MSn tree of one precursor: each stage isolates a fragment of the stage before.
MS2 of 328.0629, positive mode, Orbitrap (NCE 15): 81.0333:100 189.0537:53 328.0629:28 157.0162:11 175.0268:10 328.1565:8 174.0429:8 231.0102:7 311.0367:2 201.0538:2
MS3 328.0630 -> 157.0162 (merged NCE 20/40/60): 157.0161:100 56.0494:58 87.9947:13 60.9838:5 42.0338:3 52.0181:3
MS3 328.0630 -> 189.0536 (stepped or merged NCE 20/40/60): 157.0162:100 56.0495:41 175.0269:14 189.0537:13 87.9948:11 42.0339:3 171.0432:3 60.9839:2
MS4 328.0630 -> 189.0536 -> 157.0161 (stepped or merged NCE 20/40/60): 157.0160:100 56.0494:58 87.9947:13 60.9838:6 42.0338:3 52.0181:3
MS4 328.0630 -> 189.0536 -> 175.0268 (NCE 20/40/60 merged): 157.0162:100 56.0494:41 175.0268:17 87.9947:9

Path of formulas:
C12H15ClN5O2S+ -(C6H9N3OS)-> C6H6ClN2O+
C12H15ClN5O2S+ -(C6H5NOS)-> C6H10ClN4O+ -(H4N2)-> C6H6ClN2O+
Which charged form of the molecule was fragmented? [M+H]+
Formula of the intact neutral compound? C12H14ClN5O2S
Propose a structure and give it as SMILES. Cc1c(Cl)c(C(=O)NNC(=S)NCc2ccco2)nn1C
